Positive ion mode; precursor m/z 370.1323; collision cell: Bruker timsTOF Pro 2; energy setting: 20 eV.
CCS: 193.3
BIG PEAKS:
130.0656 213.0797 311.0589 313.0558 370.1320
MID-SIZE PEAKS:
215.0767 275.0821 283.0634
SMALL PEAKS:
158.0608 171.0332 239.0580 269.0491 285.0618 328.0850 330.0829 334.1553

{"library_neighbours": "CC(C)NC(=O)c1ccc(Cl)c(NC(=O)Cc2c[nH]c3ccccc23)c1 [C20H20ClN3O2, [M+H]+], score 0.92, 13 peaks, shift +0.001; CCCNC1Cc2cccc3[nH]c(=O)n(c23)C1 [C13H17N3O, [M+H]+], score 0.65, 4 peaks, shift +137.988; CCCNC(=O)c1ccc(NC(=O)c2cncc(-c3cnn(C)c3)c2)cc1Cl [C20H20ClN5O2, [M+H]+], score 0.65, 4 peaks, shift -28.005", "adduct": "[M+NH4]+", "neutral_mass": "352.0994", "candidate_formulas": "C11H19F3O9 (+1.0 ppm), C12H18ClF5N2O2 (+2.2 ppm), C18H16N4O2S (-2.6 ppm), C14H22Cl2N2O4 (+8.0 ppm); 112 CHNOPSFCl formulas within 10 ppm", "formula": "C18H16N4O2S", "precursor_ion": "C18H20N5O2S+", "smiles": "c1(C(=O)N2CCCc3cccc(OC)c32)cnc(-c2ncccn2)s1"}
